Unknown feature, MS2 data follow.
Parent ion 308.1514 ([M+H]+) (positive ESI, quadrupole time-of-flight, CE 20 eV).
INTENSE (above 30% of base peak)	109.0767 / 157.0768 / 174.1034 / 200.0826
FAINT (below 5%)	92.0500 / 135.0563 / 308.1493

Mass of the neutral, [M+H]+ basis: 308.1514 - 1.0073 = 307.1441 Da
Of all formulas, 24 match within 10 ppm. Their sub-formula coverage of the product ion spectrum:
C14H18FN5O2 -1.1 ppm, 100%
C9H19ClFN9 +1.7 ppm, 100%
C17H17N5O +2.6 ppm, 100%
C15H22N3O2P -2.7 ppm, 100%
Parsimony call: C17H17N5O (+2.6 ppm, RDBE 12) beats C14H18FN5O2, which covers the fragments equally but needs more heteroatom kinds.
What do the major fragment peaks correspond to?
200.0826 C11H10N3O+, loss of C6H8N2
174.1034 C10H12N3+, loss of C7H6N2O
157.0768 C10H9N2+, loss of C7H9N3O
109.0767 C6H9N2+, loss of C11H9N3O
Substructure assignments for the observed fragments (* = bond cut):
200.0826 *C(=O)NCc1ccccc1-n1cccn1
174.1034 *NCc1ccccc1-n1cccn1
157.0768 *Cc1ccccc1-n1cccn1
109.0767 *NCc1cccnc1
Confirmed: O=C(NCc1cccnc1)NCc1ccccc1-n1cccn1 (C17H17N5O).
Similar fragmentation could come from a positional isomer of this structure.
